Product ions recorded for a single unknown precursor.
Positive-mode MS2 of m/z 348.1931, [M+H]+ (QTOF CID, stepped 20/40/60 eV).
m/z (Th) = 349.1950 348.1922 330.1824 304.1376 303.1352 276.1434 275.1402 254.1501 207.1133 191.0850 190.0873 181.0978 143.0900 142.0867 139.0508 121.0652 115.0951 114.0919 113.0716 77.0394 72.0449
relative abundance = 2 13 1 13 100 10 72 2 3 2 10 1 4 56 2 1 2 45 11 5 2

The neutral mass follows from [M+H]+ as 348.1931 - 1.0073 = 347.1858 Da.
Formula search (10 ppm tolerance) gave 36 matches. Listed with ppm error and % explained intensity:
C11H25N9O2S +1.8 ppm, 88%
C18H25N3O4 +3.8 ppm, 89%
C12H26N7O3P +6.8 ppm, 88%
Most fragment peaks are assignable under C18H25N3O4, so it is kept (+3.8 ppm, RDBE 8).
Fragment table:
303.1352 C16H19N2O4+, loss of dimethylamine or ethylamine (C2H7N)
275.1402 C15H19N2O3+, loss of C3H7NO
190.0873 C11H12NO2+, loss of C7H14N2O2
142.0867 C7H12NO2+, loss of C11H14N2O2
114.0919 C6H12NO+, loss of C12H14N2O3
113.0716 C5H9N2O+, loss of C13H17NO3
77.0394 C6H5+, loss of C12H21N3O4; phenyl
This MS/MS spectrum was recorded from C1CN(C(=O)Oc2ccccc2)CCN1C(=O)CCCC(=O)NCC, which has the formula C18H25N3O4.
